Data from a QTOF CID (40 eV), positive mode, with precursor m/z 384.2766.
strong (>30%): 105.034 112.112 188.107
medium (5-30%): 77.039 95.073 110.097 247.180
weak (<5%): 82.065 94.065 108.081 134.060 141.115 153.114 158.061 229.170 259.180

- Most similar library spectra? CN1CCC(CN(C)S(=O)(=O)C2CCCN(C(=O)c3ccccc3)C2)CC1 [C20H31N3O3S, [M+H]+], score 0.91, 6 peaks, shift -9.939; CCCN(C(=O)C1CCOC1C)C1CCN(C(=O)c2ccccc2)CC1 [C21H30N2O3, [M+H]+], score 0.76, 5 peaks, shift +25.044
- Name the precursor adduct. [M+H]+
- Mass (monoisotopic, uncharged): 383.2685
- Formulas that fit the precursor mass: C22H33N5O (+2.1 ppm), C21H38ClN3O (-2.7 ppm), C16H38FN5O2S (-9.7 ppm); 20 CHNOPSFCl formulas within 10 ppm
- Deduce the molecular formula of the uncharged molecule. C22H33N5O
- Proposed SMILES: CCCN(Cc1cn(C(C)(C)C)nn1)C1CCN(C(=O)c2ccccc2)CC1
- Annotated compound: 1-benzoyl-N-[(1-tert-butyl-1H-1,2,3-triazol-4-yl)methyl]-N-propylpiperidin-4-amine
